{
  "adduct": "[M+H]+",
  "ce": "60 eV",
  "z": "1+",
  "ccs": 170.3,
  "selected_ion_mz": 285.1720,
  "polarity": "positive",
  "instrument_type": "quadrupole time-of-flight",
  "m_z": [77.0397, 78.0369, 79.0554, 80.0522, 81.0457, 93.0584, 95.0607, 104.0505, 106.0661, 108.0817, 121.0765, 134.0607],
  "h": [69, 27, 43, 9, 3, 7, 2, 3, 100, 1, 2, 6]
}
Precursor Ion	C16H21N4O+
Formula	C16H20N4O
Rdbe	9
Name	3-ethyl-5-[3-(1H-pyrazol-5-yl)piperidine-1-carbonyl]pyridine
Smiles	CCc1cncc(C(=O)N2CCCC(c3ccn[nH]3)C2)c1
